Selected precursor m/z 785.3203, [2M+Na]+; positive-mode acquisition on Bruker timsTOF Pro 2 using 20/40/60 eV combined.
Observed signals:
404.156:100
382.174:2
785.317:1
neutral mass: 381.1664
formula: C19H22F3N3O2
